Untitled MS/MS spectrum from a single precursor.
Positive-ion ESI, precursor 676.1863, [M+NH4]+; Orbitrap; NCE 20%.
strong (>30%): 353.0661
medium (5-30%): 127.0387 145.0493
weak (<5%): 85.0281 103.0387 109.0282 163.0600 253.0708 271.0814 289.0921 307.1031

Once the [M+NH4]+ adduct is accounted for, M = 676.1863 - 18.0338 = 658.1525 Da.
Mass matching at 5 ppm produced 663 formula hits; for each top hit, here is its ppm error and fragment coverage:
C34H20F2N8O5 0.0 ppm, 100%
C37H32Cl2O7 -0.1 ppm, 100%
C31H30O16 -1.4 ppm, 100%
Tied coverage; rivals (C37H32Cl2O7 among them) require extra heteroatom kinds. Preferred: C31H30O16, -1.4 ppm, RDBE 17.
Reading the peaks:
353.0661 C19H13O7+, loss of C12H21NO9
271.0814 C12H15O7+, loss of C19H19NO9
163.0600 C6H11O5+, loss of C25H23NO11
145.0493 C6H9O4+, loss of C25H25NO12
127.0387 C6H7O3+, loss of C25H27NO13
Rough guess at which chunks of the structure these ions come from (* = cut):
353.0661 *Oc1cc2oc(=O)c(Oc3ccc4ccc(=O)oc4c3)cc2cc1OC
163.0600 *OC(=O)CC(C)(O)CC(=O)O
145.0493 *C(=O)CC(C)(O)CC(=O)O
We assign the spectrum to HY-N8128, formula C31H30O16, SMILES CC(O)(CC(=O)O)CC(=O)OCC1OC(Oc2cc3oc(=O)c(Oc4ccc5ccc(=O)oc5c4)cc3cc2OC)C(O)C(O)C1O.
NPClassifier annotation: Shikimates and Phenylpropanoids / Coumarins
